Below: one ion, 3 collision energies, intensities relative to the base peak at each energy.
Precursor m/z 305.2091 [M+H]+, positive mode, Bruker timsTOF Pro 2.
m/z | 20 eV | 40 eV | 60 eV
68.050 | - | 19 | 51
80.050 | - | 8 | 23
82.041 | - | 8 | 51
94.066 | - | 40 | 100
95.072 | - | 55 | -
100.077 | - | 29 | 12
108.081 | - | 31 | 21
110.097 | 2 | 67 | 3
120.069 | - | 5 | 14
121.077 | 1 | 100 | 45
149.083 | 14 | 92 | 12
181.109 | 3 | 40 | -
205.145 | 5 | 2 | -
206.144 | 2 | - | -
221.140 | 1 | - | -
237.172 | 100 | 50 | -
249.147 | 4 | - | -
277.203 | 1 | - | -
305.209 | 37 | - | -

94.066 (C6H8N+) becomes the base peak at high energy, while 237.172 (C12H21N4O+) holds that role at low energy.
Q: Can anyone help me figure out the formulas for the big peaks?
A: 237.172 C12H21N4O+; 181.109 C8H13N4O+; 149.083 C7H9N4+; 121.077 C7H9N2+; 120.069 C7H8N2+; 100.077 C5H10NO+; 95.072 C6H9N+; 94.066 C6H8N+
Q: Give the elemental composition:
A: C15H24N6O
Q: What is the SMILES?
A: COC1CC(c2ncc[nH]2)N(Cc2cn(C(C)(C)C)nn2)C1
